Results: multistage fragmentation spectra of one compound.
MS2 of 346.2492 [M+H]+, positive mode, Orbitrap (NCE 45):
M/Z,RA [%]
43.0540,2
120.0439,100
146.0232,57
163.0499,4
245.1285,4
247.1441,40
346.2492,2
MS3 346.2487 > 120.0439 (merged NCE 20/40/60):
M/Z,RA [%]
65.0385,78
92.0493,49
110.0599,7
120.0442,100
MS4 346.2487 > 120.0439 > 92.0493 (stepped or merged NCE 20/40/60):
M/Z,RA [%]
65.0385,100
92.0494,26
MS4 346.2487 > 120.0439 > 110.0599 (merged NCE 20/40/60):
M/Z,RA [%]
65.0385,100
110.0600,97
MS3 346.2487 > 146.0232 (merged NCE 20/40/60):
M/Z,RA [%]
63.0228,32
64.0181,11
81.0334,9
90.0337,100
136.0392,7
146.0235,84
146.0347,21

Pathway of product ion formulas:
C20H32N3O2+ -(C13H26N2O)-> C7H6NO+ -(CO)-> C6H6N+
C20H32N3O2+ -(C12H28N2)-> C8H4NO2+
FORMULA	C20H31N3O2
SMILES	C1CCCCC1NC(=O)Nc1ccc(C(=O)N(CCC)CCC)cc1
NAME	4-{[(cyclohexylamino)carbonyl]amino}-N,N-dipropylbenzamide
